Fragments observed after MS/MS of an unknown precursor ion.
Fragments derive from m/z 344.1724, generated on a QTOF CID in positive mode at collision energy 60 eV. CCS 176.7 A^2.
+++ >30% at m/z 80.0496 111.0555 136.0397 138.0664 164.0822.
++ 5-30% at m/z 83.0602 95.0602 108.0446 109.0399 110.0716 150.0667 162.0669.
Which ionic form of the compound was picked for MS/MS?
[M+H]+
Provide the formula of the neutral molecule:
C17H21N5O3
Propose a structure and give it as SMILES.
Cc1ccnc(O)c1C(=O)NC1CCN(c2nccn(C)c2=O)CC1
